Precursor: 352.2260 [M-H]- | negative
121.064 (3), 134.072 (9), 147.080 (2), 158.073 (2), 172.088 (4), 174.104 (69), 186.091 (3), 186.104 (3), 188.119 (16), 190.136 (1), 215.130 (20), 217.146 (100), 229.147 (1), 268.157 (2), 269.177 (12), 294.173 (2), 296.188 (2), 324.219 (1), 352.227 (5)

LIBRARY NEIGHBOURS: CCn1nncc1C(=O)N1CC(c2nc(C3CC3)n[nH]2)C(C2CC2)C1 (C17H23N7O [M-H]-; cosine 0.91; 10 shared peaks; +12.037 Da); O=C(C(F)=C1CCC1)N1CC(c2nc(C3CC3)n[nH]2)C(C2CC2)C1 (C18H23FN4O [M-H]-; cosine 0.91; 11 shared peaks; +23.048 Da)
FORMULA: C19H27N7
PRECURSOR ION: C19H26N7-
SMILES: c1c(CN2CC(c3nc(C4CC4)n[nH]3)C(C3CC3)C2)nnn1C1CCC1
INSTRUMENT: Bruker timsTOF Pro 2
COLLISION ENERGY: 40 eV
CCS: 189.4
